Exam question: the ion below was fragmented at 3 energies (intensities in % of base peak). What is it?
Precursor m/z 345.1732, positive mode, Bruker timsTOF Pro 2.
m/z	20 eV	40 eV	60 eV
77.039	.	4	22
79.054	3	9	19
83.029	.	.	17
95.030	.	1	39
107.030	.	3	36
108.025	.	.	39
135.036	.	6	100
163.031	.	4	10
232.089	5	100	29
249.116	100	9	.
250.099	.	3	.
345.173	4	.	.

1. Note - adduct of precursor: [M+H]+
2. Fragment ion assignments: 249.116 C12H14FN4O+; 232.089 C12H11FN3O+; 95.030 C6H4F+; 79.054 C6H7+; 77.039 C6H5+
3. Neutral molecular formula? C18H21FN4O2
4. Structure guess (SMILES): CC(C)c1nc(C(=O)NC2C=CC(CO)C2)nn1-c1cccc(F)c1
